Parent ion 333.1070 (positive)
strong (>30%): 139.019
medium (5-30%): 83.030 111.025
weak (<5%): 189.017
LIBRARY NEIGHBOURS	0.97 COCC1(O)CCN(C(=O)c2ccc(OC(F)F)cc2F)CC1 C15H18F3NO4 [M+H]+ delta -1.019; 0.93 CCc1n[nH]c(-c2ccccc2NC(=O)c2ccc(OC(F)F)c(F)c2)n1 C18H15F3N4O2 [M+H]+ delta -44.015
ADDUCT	[M+H]+
CANDIDATE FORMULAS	C14H15F3N2O4 (+4.0 ppm), C19H18ClFO2 (+5.4 ppm), C10H14F2N8OS (+5.4 ppm); 77 CHNOPSFCl formulas within 10 ppm
FORMULA	C14H15F3N2O4
GROUPS	amide; alcohol; benzene ring; piperidine; aryl fluoride
NAME	1-[4-(difluoromethoxy)-2-fluorobenzoyl]-4-hydroxypiperidine-4-carboxamide
SMILES	NC(=O)C1(O)CCN(C(=O)c2ccc(OC(F)F)cc2F)CC1
INSTRUMENT	Bruker timsTOF Pro 2
COLLISION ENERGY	60 eV
CCS	172.9
